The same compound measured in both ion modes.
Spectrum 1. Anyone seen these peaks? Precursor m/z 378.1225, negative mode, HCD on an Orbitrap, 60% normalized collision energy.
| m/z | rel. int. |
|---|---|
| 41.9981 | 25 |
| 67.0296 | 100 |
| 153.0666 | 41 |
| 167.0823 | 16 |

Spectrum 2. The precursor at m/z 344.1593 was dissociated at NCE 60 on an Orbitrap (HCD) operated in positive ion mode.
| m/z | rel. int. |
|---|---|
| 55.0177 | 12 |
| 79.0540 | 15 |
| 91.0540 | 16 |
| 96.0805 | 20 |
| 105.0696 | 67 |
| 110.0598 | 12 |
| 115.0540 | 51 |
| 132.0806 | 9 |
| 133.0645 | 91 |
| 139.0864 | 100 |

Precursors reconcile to 343.1531 from 378.1225 as [M+Cl]-, 343.1520 from 344.1593 as [M+H]+.
Q: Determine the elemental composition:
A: C18H21N3O4
Q: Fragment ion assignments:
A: from the [M+Cl]- precursor, 167.0823 C8H11N2O2-; 153.0666 C7H9N2O2-; 67.0296 C3H3N2-; 41.9981 CNO-
Q: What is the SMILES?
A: C12(CCCC1)NC(=O)N(CC(=O)NC1c3ccccc3CC1O)C2=O
